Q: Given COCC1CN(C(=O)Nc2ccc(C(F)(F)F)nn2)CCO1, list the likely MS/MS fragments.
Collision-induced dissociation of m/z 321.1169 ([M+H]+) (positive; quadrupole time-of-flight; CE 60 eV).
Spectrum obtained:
Abundant (30-100%): 98.0610; 114.0160; 142.0105; 190.0223
Less abundant (5-30%): 74.0613; 100.0772; 132.1013; 170.0169
Ion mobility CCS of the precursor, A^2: 166.5
